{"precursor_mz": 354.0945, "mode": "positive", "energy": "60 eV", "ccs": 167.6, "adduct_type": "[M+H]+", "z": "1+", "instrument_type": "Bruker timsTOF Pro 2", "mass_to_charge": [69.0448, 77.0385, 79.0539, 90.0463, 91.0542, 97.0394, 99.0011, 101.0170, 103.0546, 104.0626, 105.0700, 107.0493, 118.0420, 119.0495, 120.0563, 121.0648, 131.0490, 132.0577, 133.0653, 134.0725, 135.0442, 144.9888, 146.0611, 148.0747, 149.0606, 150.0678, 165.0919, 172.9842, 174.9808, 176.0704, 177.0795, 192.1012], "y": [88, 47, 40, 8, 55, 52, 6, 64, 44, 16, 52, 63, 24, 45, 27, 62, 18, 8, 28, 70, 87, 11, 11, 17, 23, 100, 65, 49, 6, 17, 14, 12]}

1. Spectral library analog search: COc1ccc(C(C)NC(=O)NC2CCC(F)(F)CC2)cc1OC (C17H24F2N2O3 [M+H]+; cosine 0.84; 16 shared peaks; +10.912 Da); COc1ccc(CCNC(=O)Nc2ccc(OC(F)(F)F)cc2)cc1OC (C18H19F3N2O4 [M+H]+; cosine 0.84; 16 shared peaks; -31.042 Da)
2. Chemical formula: C15H19N3O3S2
3. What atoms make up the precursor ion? C15H20N3O3S2+
4. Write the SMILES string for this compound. COc1ccc(CCNC(=O)CSc2nnc(C)s2)cc1OC
